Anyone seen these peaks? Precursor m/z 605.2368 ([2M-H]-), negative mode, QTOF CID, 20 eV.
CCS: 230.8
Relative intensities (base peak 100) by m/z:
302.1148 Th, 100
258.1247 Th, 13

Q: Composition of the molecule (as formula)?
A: C15H17N3O4
Q: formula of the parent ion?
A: C30H33N6O8-
Q: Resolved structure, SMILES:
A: CCn1cc(CC(=O)N2CCc3occc3C2C(=O)O)cn1
